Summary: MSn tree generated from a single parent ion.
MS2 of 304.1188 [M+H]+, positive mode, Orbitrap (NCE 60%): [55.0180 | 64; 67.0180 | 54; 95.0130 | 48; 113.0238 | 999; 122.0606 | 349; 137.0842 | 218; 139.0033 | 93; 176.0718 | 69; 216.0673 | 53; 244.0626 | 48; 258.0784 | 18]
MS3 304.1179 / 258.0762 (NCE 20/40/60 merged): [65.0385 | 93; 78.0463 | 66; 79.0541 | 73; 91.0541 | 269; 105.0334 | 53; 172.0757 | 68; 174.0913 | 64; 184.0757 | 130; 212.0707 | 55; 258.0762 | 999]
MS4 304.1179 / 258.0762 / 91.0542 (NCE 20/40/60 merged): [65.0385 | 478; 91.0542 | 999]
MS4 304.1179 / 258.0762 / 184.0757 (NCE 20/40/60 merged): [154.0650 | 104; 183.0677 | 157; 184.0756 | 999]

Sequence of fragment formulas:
C16H18NO5+, minus C2H6O gives C14H12NO4+, minus C7H5NO4 gives C7H7+
C16H18NO5+, minus C2H6O gives C14H12NO4+, minus C2H2O3 gives C12H10NO+
Formula: C16H17NO5
Smiles: CCOc1coc(C(=O)Nc2cc(C)ccc2OC)cc1=O
